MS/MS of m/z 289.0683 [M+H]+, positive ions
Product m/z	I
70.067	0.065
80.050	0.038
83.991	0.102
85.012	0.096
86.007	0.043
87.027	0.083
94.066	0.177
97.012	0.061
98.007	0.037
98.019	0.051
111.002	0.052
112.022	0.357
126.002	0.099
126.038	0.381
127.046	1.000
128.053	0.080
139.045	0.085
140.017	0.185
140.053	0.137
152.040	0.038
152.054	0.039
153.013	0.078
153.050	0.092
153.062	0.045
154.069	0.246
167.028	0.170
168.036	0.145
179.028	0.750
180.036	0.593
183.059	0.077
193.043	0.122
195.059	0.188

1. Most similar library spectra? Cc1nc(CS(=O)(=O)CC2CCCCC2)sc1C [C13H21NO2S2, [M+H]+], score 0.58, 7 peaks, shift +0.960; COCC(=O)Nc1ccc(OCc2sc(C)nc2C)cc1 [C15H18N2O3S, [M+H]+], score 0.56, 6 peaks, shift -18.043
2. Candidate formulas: C6H11F3N6O2S (-2.1 ppm), C11H16N2O3S2 (+2.7 ppm), C11H8F4N4O (-8.3 ppm); 54 CHNOPSFCl formulas within 10 ppm
3. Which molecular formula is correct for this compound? C11H16N2O3S2
4. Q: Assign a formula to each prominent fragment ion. 180.036 C8H8N2OS+; 179.028 C8H7N2OS+; 127.046 C6H9NS+
5. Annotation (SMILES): CC(C)c1ncc(C(=O)N2CC(S(C)(=O)=O)C2)s1
6. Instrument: Bruker timsTOF Pro 2
7. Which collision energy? 60 eV
8. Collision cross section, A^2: 167.6
